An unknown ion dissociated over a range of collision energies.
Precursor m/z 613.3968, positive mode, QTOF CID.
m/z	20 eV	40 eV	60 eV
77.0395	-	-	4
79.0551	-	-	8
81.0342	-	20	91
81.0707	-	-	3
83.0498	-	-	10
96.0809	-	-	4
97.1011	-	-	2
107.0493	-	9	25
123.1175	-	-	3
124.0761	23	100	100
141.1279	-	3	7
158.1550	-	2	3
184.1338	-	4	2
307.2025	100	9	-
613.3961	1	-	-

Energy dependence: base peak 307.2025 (C17H27N2O3+) at low CE -> 124.0761 (C7H10NO+) at high CE.
Which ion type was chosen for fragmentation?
[2M+H]+
Suggest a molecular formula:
C17H26N2O3
Translate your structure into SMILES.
CC(C)(CNC(=O)NC1CC1c1ccco1)C1CCOCC1
